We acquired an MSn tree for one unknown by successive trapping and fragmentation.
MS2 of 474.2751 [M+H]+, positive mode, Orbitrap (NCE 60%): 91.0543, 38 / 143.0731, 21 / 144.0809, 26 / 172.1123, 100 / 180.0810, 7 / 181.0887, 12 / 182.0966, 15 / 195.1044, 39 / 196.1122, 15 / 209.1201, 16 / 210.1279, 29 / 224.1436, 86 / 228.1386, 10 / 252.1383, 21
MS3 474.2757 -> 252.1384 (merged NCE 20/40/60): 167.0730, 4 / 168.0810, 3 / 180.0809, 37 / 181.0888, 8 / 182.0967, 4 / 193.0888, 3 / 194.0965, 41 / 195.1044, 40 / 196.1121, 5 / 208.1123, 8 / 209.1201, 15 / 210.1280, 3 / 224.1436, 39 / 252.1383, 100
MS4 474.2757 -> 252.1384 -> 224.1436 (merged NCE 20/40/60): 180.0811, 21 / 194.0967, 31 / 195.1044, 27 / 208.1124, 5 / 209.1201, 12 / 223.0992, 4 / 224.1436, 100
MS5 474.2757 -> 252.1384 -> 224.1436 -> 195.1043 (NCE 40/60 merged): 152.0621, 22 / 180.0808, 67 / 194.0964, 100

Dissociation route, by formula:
C29H36N3O3+ -(C12H18N2O2)-> C17H18NO+ -(CO)-> C16H18N+ -(C2H5)-> C14H13N+
Q: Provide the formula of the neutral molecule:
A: C29H35N3O3
Q: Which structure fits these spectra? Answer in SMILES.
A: CCc1cccc2c3c([nH]c12)C(CC)(CC(=O)NCC1CC(=O)N(Cc2ccccc2)C1)OCC3
